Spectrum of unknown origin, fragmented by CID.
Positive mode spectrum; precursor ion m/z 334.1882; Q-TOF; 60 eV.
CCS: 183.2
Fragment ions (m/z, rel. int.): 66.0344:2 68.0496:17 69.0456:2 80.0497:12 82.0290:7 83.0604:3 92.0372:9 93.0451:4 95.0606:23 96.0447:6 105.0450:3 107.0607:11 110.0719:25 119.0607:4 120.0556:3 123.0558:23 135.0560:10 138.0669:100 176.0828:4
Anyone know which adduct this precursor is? [M+H]+. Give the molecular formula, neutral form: C16H23N5O3. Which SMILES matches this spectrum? COC1CCN(Cc2cn(C)nc2C(=O)NCc2conc2C)C1.
